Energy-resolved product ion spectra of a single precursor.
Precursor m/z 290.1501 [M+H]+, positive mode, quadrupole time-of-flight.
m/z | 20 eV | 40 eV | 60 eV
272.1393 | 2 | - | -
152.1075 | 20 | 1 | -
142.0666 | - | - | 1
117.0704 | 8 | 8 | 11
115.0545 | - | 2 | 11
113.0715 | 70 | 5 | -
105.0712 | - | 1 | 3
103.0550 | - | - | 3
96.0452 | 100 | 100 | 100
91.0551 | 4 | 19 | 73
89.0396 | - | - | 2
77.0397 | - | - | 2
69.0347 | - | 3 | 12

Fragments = 152.1075 C9H14NO+; 117.0704 C9H9+; 115.0545 C9H7+; 113.0715 C5H9N2O+; 96.0452 C5H6NO+; 91.0551 C7H7+
Formula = C15H19N3O3
Smiles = Cc1ocnc1CNC(=O)NC(CO)Cc1ccccc1
